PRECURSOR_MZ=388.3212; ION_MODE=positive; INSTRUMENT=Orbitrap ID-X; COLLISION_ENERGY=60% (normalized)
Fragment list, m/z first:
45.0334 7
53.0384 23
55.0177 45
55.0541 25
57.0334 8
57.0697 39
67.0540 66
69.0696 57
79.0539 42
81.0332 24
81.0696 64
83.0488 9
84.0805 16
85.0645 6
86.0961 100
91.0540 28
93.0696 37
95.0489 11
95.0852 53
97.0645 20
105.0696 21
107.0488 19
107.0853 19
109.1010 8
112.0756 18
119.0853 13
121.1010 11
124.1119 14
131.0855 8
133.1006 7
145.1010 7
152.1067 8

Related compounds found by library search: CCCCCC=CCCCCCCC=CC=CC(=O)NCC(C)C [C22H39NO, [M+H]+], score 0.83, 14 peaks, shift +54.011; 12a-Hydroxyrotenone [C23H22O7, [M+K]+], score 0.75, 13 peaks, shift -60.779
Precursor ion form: [M+H-H2O]+
Formula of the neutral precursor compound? C25H43NO3
Give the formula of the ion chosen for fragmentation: C25H42NO2+
Which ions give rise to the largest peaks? 86.0961 C5H12N+, 81.0696 C6H9+, 67.0540 C5H7+
Ontology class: N-acylpiperidines
Putative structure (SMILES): C(=CC=CC(=O)N1CCCCC1)CCCCCCCC(C=CCCCCC)OO
